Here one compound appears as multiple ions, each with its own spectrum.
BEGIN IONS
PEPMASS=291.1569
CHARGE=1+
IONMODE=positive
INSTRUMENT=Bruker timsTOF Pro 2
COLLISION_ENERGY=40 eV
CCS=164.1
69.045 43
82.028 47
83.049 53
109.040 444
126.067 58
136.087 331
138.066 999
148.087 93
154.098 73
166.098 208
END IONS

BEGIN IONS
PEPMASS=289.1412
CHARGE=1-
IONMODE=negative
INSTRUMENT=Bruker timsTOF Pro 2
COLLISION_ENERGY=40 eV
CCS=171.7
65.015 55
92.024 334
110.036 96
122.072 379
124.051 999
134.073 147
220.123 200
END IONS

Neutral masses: 290.1496 from 291.1569 as [M+H]+; 290.1485 from 289.1412 as [M-H]-.
Question: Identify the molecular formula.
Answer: C13H18N6O2
Question: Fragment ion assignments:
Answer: from the [M+H]+ precursor, 166.098 C8H12N3O+, 148.087 C8H10N3+, 138.066 C6H8N3O+, 136.087 C7H10N3+, 109.040 C5H5N2O+
Question: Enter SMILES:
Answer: COc1ccnc(NCC2CCOC2c2nnc(C)[nH]2)n1
